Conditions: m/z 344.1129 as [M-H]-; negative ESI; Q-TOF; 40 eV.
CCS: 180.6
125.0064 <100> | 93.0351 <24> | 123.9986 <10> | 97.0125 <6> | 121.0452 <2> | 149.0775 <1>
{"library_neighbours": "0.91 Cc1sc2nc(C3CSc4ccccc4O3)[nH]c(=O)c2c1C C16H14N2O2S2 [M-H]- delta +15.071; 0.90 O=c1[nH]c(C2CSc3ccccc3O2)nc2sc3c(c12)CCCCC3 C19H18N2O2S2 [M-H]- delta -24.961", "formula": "C19H20FNO2S", "fragments": "125.0064 C6H5OS-; 123.9986 C6H4OS-; 93.0351 C6H5O-", "rdbe": "10", "smiles": "O=C(NCCS(=O)c1ccccc1)C1(c2cccc(F)c2)CCC1"}
